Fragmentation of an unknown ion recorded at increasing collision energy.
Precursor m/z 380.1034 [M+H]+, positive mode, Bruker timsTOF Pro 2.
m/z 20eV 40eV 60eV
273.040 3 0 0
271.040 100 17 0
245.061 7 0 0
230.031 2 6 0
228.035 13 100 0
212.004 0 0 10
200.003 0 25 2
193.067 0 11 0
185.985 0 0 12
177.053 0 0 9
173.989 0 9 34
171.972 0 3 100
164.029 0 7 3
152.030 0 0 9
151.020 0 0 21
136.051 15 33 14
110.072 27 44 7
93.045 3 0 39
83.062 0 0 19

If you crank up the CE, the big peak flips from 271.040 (C12H13Cl2N2O+) to 171.972 (C7H4Cl2N+).
Question: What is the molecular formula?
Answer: C17H19Cl2N5O
Question: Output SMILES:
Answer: O=C(NCc1ccncn1)NC1CCCN(c2ccc(Cl)cc2Cl)C1
